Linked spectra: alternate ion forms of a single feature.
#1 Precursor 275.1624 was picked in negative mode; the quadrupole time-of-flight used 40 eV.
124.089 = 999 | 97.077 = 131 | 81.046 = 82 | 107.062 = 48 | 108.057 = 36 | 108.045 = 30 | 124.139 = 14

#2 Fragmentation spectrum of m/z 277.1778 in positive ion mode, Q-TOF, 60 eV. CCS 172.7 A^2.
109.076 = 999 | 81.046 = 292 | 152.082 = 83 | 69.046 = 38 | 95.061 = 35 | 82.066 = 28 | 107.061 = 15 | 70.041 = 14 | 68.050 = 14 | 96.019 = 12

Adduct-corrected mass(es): 276.1697 from 275.1624 as [M-H]-; 276.1705 from 277.1778 as [M+H]+.
Question: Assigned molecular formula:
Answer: C13H20N6O
Question: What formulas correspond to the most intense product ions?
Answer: from the [M+H]+ precursor, 152.082 C7H10N3O+; 109.076 C6H9N2+; 95.061 C5H7N2+; 81.046 C4H5N2+; 69.046 C3H5N2+
Question: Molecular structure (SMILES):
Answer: CC(C)(C)n1cnc(C(=O)NCCCc2ncc[nH]2)n1
